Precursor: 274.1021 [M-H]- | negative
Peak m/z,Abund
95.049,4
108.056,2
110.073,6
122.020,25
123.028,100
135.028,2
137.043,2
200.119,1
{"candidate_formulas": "C14H17N3OS (+0.5 ppm), C9H20F2NO4P (-1.5 ppm), C9H12F3N7 (-4.5 ppm), C19H14FN (-6.0 ppm), C7H14FN9S (+6.1 ppm); 24 CHNOPSFCl formulas within 10 ppm", "formula": "C14H17N3OS", "smiles": "c1c(C)nn(C)c1NC(=O)CSc1ccccc1C", "instrument": "Bruker timsTOF Pro 2", "collision_energy": "40 eV", "ccs": "169.3"}
